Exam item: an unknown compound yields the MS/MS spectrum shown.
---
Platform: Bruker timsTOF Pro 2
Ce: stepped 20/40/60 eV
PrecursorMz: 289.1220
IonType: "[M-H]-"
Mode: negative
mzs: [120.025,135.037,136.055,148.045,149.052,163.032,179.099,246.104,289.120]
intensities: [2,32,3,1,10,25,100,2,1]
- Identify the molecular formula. C13H15FN6O
- Give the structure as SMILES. CN1CCCN(C(=O)Cn2cnnn2)c2ccc(F)cc21
